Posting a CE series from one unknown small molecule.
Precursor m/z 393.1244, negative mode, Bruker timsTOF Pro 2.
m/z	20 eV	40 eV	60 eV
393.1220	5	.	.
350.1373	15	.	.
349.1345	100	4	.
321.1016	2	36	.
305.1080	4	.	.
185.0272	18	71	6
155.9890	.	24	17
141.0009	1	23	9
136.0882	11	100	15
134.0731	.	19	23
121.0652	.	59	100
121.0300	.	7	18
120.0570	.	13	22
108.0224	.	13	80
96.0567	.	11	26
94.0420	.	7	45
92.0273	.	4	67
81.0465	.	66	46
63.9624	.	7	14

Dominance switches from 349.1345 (C16H21N4O3S-) to 121.0652 (C8H9O-) across the collision energy range.
adduct: [M-H]-
formula: C17H22N4O5S
smiles: CCOc1ccc(S(=O)(=O)N2CCCC(c3nncn3C)C2)cc1C(=O)O
